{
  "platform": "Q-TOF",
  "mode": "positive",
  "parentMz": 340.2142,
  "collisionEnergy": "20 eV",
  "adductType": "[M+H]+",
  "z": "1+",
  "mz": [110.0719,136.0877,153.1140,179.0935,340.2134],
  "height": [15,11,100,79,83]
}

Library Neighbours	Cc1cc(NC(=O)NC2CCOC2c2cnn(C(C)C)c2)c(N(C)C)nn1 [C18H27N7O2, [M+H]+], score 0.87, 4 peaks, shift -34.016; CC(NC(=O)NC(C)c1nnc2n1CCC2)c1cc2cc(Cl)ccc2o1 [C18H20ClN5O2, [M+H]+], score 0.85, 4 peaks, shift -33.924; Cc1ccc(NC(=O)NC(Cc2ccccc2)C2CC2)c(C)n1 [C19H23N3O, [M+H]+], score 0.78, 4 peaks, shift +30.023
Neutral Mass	339.2059
Candidate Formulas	C19H25N5O (+3.0 ppm), C15H30FNO6 (+3.6 ppm), C16H31F2NO2S (+7.6 ppm); 21 CHNOPSFCl formulas within 10 ppm
Formula	C19H25N5O
Fragments	179.0935 C8H11N4O+; 153.1140 C7H13N4+; 136.0877 C7H10N3+; 110.0719 C5H8N3+
Rdbe	10
Smiles	Cc1ccccc1C1(CNC(=O)NC(C)c2nnc3n2CCC3)CC1
